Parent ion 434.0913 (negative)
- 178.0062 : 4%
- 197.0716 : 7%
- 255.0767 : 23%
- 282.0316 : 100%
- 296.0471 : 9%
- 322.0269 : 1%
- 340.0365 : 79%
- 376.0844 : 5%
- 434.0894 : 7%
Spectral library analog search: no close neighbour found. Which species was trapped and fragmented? [M-H]-. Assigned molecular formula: C23H18ClN3O4. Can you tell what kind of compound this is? Quinolines and derivatives / Hydroxyquinolines. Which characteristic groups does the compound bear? carboxylic acid, phenol, benzene ring, pyridine, aryl chloride. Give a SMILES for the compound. O=C(O)COc1ccccc1C(Nc1ccccn1)c1cc(Cl)c2cccnc2c1O. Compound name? Mcl1-IN-1. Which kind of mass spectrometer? Orbitrap ID-X. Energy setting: NCE 15.
